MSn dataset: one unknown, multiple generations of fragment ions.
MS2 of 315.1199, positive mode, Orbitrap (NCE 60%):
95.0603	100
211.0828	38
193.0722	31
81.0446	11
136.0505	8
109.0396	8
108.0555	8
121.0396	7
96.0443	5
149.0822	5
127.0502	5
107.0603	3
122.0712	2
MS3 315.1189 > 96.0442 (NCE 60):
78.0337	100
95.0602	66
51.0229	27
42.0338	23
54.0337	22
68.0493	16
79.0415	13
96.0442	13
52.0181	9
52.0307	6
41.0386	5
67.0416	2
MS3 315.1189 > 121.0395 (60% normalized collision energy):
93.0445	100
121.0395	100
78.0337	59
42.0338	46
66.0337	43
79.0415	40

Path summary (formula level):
C14H15N6O3+ -(C8H10N4O2)-> C6H5N2O+
{"adduct": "[M+H]+", "formula": "C14H14N6O3", "smiles": "Cn1c(=O)c2c(ncn2CC(=O)Nc2ccncc2)n(C)c1=O"}
